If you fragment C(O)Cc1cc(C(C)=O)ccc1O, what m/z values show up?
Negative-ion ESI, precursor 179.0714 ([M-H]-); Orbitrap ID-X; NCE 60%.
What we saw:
+++ [over 30%] at m/z 92.0266 [C6H4O-] 93.0344 [C6H5O-] 106.0422 [C7H6O-] 107.0501 [C7H7O-] 118.0423 [C8H6O-] 119.0501 [C8H7O-] 121.0294 [C7H5O2-].
++ [5 to 30%] at m/z 95.0137 108.0215 109.0293 120.0216 [C7H4O2-] 122.0373 [C7H6O2-] 134.0373 [C8H6O2-] 135.0451 [C8H7O2-] 149.0608 [C9H9O2-] 161.0609 [C10H9O2-].
+ [up to 5%] at m/z 41.0030 [C2HO-] 117.0345 [C8H5O-] 123.0087 146.0373 [C9H6O2-].
